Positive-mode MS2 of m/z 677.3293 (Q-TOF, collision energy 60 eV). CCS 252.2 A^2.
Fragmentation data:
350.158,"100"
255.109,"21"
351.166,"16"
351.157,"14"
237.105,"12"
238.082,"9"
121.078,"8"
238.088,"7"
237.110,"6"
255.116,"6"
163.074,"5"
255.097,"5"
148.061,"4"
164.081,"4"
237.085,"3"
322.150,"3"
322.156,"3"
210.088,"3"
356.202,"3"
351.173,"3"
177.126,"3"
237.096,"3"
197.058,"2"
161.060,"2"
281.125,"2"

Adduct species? [2M+Na]+. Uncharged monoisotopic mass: 327.1695. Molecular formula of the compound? C17H21N5O2. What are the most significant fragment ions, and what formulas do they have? 350.158 C17H21N5NaO2+. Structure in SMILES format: CC(=O)N1CCc2ccccc2C1CC(=O)NCc1cnnn1C.
